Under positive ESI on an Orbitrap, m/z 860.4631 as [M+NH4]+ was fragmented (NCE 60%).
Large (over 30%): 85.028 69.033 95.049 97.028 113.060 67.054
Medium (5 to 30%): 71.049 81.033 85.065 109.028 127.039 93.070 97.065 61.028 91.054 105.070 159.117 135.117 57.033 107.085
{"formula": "C42H66O17", "smiles": "COC1CC(OC2CCC3(C)C(CCC4C3CCC3(C)C(C5=CC(=O)OC5)CCC43O)C2)OC(C)C1OC1OC(COC2OC(CO)C(O)C(O)C2O)C(O)C(O)C1O", "name": "Echujin"}
